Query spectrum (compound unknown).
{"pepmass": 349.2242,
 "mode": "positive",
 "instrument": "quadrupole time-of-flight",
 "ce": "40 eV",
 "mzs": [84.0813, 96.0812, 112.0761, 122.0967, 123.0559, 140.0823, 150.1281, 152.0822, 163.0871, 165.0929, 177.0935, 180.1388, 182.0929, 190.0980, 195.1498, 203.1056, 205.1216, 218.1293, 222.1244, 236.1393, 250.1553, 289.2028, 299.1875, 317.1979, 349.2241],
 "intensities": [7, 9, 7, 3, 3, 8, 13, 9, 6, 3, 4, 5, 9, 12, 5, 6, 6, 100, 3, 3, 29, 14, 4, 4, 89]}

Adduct [M+H]+ -> M = 349.2242 - 1.0073 = 348.2169 Da
Against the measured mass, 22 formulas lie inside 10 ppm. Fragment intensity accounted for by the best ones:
C18H28N4O3 +2.2 ppm, 95%
C11H25FN10O2 +6.7 ppm, 87%
C14H24N10O +10.0 ppm, 73%
Taking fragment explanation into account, C18H28N4O3 ranks highest (+2.2 ppm; RDBE 7).
The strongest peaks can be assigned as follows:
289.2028 C16H25N4O+, loss of C2H4O2
250.1553 C13H20N3O2+, loss of C5H9NO
218.1293 C12H16N3O+, loss of C6H13NO2
190.0980 C10H12N3O+, loss of C8H17NO2
150.1281 C10H16N+, loss of C8H13N3O3
Which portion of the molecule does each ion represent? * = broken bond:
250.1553 *CC1CCN(c2cc(OC)nc(COC)n2)CC1
190.0980 *c1nc(OC)cc(N2CCC(*)CC2)n1
The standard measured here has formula C18H28N4O3 and structure COCc1nc(OC)cc(N2CCC(CN3CCCCC3=O)CC2)n1.
